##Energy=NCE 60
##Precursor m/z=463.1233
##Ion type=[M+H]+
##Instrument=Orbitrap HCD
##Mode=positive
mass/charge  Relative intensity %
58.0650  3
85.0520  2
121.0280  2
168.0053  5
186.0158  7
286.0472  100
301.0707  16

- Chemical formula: C22H22O11
- Name: Homoplantaginin
- Molecular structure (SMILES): COc1c(OC2OC(CO)C(O)C(O)C2O)cc2oc(-c3ccc(O)cc3)cc(=O)c2c1O
